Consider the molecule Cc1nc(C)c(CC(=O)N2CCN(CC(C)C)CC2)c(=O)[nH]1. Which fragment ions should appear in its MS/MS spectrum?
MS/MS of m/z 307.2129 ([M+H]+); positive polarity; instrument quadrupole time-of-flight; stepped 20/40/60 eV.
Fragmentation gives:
87.0921 5
96.0451 10
137.0718 100
143.1550 60
165.0665 30
307.2132 28
